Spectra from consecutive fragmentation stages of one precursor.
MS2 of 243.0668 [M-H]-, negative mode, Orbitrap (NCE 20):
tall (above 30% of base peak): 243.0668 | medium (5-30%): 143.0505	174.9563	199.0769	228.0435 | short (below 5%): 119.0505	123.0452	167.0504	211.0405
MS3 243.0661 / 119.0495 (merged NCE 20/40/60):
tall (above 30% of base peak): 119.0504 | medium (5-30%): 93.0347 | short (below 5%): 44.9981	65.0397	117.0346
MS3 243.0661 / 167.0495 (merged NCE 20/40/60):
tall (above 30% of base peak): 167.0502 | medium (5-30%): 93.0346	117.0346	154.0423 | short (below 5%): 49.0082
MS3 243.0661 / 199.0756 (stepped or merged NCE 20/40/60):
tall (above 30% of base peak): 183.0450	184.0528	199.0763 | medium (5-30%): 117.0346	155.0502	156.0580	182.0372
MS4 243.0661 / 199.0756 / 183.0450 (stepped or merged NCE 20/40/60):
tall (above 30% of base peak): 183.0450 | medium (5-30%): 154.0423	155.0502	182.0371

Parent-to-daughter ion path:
C14H11O4-, minus C6H4O3 gives C8H7O-
C14H11O4-, minus C2H4O3 gives C12H7O-
C14H11O4-, minus CO2 gives C13H11O2-, minus CH4 gives C12H7O2-
FORMULA: C14H12O4
NP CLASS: Shikimates and Phenylpropanoids > Styrylpyrones
NAME: 6-[2-(4-Hydroxyphenyl)ethenyl]-4-methoxypyran-2-one
SMILES: COc1cc(C=Cc2ccc(O)cc2)oc(=O)c1
